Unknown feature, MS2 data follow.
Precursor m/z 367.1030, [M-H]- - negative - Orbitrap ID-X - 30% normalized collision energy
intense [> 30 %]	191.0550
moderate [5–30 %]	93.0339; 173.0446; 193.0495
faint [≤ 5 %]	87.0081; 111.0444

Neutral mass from [M-H]-: 367.1030 + 1.0073 = 368.1103 Da.
5 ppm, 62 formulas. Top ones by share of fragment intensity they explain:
C15H22F2O6S -0.7 ppm, 100%
C11H13FN10O4 -0.7 ppm, 100%
C17H20O9 -1.2 ppm, 100%
C13H16F4N4O4 -1.3 ppm, 100%
Tied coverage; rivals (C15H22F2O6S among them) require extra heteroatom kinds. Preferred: C17H20O9, -1.2 ppm, RDBE 8.
Assigned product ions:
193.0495 C10H9O4-, loss of C7H10O5
191.0550 C7H11O6-, loss of a feruloyl unit (C10H8O3); quinate
173.0446 C7H9O5-, loss of C10H10O4
111.0444 C6H7O2-, loss of C11H12O7
93.0339 C6H5O-, loss of C11H14O8
87.0081 C3H3O3-, loss of C14H16O6
Compound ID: 3-Feruloylquinic acid; molecular formula C17H20O9; SMILES COc1cc(C=CC(=O)OC2CC(O)(C(=O)O)CC(O)C2O)ccc1O
Identify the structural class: Organic oxygen compounds > Organooxygen compounds > Alcohols and polyols
